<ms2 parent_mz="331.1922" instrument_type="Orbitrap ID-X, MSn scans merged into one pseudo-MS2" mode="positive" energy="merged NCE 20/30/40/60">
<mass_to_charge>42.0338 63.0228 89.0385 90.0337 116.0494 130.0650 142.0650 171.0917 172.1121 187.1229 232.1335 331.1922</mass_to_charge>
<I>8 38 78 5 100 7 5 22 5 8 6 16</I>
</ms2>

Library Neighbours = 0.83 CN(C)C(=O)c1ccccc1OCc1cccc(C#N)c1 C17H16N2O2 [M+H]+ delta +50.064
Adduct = [M+H]+
Formula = C21H22N4
Fragments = 187.1229 C12H15N2+; 172.1121 C12H14N+; 171.0917 C11H11N2+; 142.0650 C10H8N+; 130.0650 C9H8N+; 116.0494 C8H6N+; 89.0385 C7H5+; 42.0338 C2H4N+
Groups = tertiary amine, nitrile, benzene ring, imidazole
Smiles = CC(C)c1nc2ccccc2n1C1CN(Cc2cccc(C#N)c2)C1
